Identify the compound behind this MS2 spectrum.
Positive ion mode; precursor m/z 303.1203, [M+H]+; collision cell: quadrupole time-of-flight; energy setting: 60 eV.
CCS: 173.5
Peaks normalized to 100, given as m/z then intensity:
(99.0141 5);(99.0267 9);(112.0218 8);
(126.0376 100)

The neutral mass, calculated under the [M+H]+ assumption, is 303.1203 - 1.0073 = 302.1130 Da.
Elemental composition C13H22N2O2S2 (+2.5 ppm, RDBE 4), picked from 44 formulas within 10 ppm.
MS2 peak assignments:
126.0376 C6H8NS+, loss of C7H15NO2S
112.0218 C5H6NS+, loss of C8H17NO2S
99.0141 C4H5NS+, loss of C9H18NO2S
Pieces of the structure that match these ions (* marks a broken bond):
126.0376 *CCc1scnc1C
112.0218 *Cc1scnc1C
99.0141 *c1scnc1C
Pretty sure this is Cc1ncsc1CCS(=O)(=O)N(C)C1CC(C)(C)C1 - formula checks out as C13H22N2O2S2.
